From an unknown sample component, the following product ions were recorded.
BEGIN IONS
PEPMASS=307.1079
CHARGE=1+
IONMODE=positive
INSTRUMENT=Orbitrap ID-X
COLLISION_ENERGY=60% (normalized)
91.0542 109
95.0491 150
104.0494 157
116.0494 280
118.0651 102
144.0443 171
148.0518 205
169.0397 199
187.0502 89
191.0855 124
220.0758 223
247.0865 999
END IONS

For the [M+H]+ case the neutral comes to 307.1079 - 1.0073 = 306.1006 Da.
Neutral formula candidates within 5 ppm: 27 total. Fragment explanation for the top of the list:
C9H16FN6O3P +0.2 ppm, 94%
C18H14N2O3 +0.6 ppm, 100%
C8H12F2N8O3 +1.9 ppm, 100%
C13H15ClN6O +3.4 ppm, 88%
C12H15N6O2P +4.0 ppm, 100%
Candidate C18H14N2O3 preferred (+0.6 ppm, RDBE 13); candidates such as C8H12F2N8O3 achieve the same coverage only with more heteroatom kinds.
How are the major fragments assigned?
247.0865 C16H11N2O+, loss of C2H4O2
187.0502 C10H7N2O2+, loss of C8H8O
169.0397 C10H5N2O+, loss of C8H10O2
Substructures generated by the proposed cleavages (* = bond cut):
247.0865 *Cn1nc(-c2ccccc2)c2oc3ccccc3c21
169.0397 *Cn1nc(*)c2oc3ccccc3c21
So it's COC(=O)Cn1nc(-c2ccccc2)c2oc3ccccc3c21, which fits C18H14N2O3.
